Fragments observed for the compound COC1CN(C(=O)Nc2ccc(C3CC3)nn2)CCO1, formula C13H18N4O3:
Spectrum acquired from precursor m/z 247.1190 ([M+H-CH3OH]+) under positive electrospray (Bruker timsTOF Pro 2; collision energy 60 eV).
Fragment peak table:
#;ProductMz;Abund %
1;69.0084;31
2;77.0384;32
3;78.0334;34
4;79.0288;94
5;80.0492;35
6;84.0444;100
7;92.0496;80
8;107.0241;61
9;117.0448;41
10;119.0608;44
11;136.0502;25
12;162.0667;40
